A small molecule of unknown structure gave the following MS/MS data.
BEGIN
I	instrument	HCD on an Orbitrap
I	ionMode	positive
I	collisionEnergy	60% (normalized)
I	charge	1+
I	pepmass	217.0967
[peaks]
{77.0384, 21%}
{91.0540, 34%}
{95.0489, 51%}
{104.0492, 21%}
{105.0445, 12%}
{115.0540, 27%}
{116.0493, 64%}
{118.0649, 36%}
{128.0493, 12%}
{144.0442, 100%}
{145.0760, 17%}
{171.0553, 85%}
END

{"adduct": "[M+H]+", "precursor_ion": "C12H13N2O2+", "formula": "C12H12N2O2", "rdbe": "8", "smiles": "n1(CC)ncc(C(=O)O)c1-c1ccccc1"}
